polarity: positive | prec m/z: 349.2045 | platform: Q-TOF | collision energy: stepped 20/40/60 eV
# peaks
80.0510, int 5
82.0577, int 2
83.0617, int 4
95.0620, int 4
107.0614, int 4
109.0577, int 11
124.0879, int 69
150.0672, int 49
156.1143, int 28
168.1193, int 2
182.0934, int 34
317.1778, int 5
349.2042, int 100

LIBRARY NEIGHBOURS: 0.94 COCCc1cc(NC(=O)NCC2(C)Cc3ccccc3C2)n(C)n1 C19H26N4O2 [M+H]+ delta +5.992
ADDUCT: [M+H]+
NEUTRAL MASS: 348.1962
FORMULA: C18H25FN4O2
FRAGMENTS: 317.1778 C17H22FN4O+; 182.0934 C8H12N3O2+; 156.1143 C7H14N3O+; 83.0617 C4H7N2+
GROUPS: methoxy; urea; benzene ring; pyrazole; aryl fluoride
SMILES: COCCc1cc(NC(=O)NCC(C)(C)c2ccccc2F)n(C)n1
NAME: 1-[2-(2-fluorophenyl)-2-methylpropyl]-3-[3-(2-methoxyethyl)-1-methyl-1H-pyrazol-5-yl]urea
